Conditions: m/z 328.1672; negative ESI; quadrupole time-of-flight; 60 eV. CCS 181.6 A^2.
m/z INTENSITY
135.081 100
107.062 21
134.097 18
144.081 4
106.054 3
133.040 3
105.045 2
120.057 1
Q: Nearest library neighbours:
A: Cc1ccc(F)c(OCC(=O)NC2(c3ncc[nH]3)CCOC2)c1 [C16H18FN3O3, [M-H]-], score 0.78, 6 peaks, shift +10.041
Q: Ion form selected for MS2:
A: [M-H]-
Q: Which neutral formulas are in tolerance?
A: C9H25FN7O3P (+1.3 ppm), C18H23N3O3 (+1.6 ppm), C16H28NO4P (-3.4 ppm), C9H28N7O2PS (-5.5 ppm), C14H29ClFNO4 (-7.4 ppm); 35 CHNOPSFCl formulas within 10 ppm
Q: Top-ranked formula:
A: C18H23N3O3
Q: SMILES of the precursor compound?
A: Cc1cc(C)c(OCC(=O)NC2(c3ncc[nH]3)CCOC2)c(C)c1
